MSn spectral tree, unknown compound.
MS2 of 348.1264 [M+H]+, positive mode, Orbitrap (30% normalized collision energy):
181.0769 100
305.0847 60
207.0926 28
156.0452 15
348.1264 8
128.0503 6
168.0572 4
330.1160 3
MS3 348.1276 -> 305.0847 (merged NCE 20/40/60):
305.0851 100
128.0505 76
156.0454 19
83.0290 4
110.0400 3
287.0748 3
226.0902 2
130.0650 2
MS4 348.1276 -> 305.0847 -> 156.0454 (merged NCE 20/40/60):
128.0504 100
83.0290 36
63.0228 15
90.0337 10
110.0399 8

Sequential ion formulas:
C18H20ClFN3O+ -(C2H5N)-> C16H15ClFN2O+ -(C6H9ClFN)-> C10H6NO+
- Formula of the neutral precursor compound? C18H19ClFN3O
- Molecular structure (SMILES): Fc1cnc(C(=O)N2CCN(c3cc(Cl)ccc3C)CC2)cc1C
